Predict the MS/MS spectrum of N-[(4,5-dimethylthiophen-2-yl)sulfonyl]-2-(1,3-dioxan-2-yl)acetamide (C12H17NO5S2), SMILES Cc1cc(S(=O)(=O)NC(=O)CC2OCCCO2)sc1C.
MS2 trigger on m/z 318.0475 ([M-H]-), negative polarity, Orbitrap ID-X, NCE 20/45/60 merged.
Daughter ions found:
mz,intensity
318.0473,100
189.9998,28
41.9981,18
77.9651,12
111.0271,6
127.0218,3
174.9888,3
43.0185,2
241.9946,2
41.0028,2
